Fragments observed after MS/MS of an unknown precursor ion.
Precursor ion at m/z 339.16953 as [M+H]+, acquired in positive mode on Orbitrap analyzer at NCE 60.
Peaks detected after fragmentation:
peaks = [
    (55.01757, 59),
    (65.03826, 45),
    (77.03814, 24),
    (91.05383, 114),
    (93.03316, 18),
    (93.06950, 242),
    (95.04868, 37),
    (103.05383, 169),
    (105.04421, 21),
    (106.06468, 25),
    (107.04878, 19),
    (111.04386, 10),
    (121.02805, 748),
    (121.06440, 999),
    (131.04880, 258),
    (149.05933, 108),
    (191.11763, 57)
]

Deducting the [M+H]+ adduct from the precursor gives 339.16953 - 1.0073 = 338.1623 Da.
5 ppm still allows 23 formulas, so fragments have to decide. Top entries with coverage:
C15H23ClN6O +0.2 ppm, 100%
C14H23N6O2P +0.7 ppm, 100%
C13H19FN8O2 +2.2 ppm, 100%
C20H22N2O3 -2.3 ppm, 100%
C13H22N8OS -4.4 ppm, 71%
Parsimony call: C20H22N2O3 (-2.3 ppm, RDBE 11) beats C15H23ClN6O, which covers the fragments equally but needs more heteroatom kinds.
Main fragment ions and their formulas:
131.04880 C9H7O+, loss of C11H16N2O2
121.06440 C8H9O+, loss of C12H14N2O2
121.02805 C7H5O2+, loss of C13H18N2O
103.05383 C8H7+, loss of C12H16N2O3
93.06950 C7H9+, loss of C13H14N2O3
Each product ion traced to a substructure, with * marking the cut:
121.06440 *c1ccccc1OCC
121.02805 *Oc1ccccc1C(*)=O
93.06950 *c1ccc(C)c(*)c1
Best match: CCOc1ccccc1C(=O)Nc1ccc(C)c(N2CCCC2=O)c1 [C20H22N2O3]
